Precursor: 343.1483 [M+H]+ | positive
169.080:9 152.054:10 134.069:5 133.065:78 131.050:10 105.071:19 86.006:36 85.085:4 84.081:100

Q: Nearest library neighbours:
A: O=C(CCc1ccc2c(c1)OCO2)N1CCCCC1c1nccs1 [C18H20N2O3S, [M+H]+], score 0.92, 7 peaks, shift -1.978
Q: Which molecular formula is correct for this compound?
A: C19H22N2O2S
Q: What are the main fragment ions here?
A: 133.065 C9H9O+; 86.006 C3H4NS+; 84.081 C5H10N+
Q: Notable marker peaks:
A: 84.081 = tetrahydropyridinium (piperidine type)
Q: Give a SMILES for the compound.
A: O=C(CC1CCOc2ccccc21)N1CCCCC1c1nccs1
Q: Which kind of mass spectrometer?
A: Bruker timsTOF Pro 2
Q: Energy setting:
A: 40 eV
Q: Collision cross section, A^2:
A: 171.1
